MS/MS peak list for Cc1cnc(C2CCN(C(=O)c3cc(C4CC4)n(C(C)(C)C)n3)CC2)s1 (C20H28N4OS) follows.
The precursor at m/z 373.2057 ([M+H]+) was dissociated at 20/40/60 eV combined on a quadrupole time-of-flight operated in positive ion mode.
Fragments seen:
abundant: 317.144 [C16H21N4OS+], 135.056 [C7H7N2O+], 183.096 [C9H15N2S+], 373.206 [C20H29N4OS+] | less abundant: 77.039, 166.069 [C9H12NS+], 181.080 [C9H13N2S+] | low abundance: 185.092, 100.022 [C4H6NS+], 82.066 [C5H8N+]
CCS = 195.7
